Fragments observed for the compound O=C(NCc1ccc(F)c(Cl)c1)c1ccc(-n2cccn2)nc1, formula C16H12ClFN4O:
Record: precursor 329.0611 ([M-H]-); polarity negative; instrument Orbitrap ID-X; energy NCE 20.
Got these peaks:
117.0453	3
144.0562	7
156.0015	14
183.9964	20
329.0606	100
